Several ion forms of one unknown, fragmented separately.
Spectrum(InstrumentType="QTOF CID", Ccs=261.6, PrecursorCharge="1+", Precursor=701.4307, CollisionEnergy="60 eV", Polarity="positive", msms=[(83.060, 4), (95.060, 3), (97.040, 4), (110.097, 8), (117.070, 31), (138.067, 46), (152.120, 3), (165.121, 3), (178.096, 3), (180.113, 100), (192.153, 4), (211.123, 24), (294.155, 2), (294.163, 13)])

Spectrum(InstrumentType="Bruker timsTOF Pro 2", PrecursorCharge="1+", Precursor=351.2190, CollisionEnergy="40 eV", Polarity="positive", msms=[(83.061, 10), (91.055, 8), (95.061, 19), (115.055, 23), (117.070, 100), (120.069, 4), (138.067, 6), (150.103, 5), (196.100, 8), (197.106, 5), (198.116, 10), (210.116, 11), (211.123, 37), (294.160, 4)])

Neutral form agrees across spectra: 350.2117 from 701.4307 as [2M+H]+, 350.2117 from 351.2190 as [M+H]+.
Formula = C21H26N4O
Fragments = from the [2M+H]+ precursor, 294.163 C18H20N3O+, 211.123 C14H15N2+, 180.113 C9H14N3O+, 138.067 C6H8N3O+, 117.070 C9H9+
Smiles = Cn1ccnc1C1C(NCC=Cc2ccccc2)CCC(=O)N1C1CC1
